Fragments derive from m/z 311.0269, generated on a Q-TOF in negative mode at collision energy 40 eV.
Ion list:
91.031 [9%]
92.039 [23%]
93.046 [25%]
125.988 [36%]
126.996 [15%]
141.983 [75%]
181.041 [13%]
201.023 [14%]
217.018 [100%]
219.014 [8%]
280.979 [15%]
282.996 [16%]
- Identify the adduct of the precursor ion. [M-H]-
- Which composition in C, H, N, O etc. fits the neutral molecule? C13H13ClN2O3S
- Can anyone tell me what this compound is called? 5-chloro-2-ethoxy-N-(pyridin-3-yl)benzene-1-sulfonamide
- In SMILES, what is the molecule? O=S(=O)(Nc1cccnc1)c1cc(Cl)ccc1OCC
